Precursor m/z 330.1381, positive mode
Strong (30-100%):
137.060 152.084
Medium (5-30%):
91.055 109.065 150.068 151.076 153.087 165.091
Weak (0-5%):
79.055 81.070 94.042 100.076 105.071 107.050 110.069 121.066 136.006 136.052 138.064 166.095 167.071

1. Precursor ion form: [M+H]+
2. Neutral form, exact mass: 329.1297
3. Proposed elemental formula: C15H23NO5S
4. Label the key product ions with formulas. 152.084 C9H12O2+; 137.060 C8H9O2+; 109.065 C7H9O+
5. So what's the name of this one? 2-(4,5-dimethoxy-2-methylbenzenesulfonyl)-N-methyl-N-(propan-2-yl)acetamide
6. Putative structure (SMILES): COc1cc(C)c(S(=O)(=O)CC(=O)N(C)C(C)C)cc1OC
7. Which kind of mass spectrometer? Bruker timsTOF Pro 2
8. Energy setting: 40 eV
9. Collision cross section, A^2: 176.5
